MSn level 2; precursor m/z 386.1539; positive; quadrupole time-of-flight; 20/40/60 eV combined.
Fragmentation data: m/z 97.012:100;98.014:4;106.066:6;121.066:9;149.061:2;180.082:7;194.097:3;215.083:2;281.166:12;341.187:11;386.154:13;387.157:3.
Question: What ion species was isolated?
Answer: [M+H]+
Question: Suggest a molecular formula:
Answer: C20H23N3O3S
Question: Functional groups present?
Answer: amide; methoxy; benzene ring; thiophene
Question: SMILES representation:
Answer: COCCN(Cc1cccs1)C(=O)c1nn(CCC)c(=O)c2ccccc12
Question: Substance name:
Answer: N-(2-methoxyethyl)-4-oxo-3-propyl-N-[(thiophen-2-yl)methyl]-3,4-dihydrophthalazine-1-carboxamide
